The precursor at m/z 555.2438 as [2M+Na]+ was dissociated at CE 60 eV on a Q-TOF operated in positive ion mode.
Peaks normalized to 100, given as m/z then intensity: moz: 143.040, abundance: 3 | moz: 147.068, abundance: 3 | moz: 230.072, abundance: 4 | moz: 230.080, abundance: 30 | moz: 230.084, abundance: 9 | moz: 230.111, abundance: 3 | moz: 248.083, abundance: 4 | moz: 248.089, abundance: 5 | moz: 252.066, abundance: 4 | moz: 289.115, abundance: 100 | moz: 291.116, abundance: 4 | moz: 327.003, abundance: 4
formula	C13H18N2O4
smiles	Cc1ccc(C(=O)N2CCCC(O)(CC(N)=O)C2)o1
name	2-[3-hydroxy-1-(5-methylfuran-2-carbonyl)piperidin-3-yl]acetamide
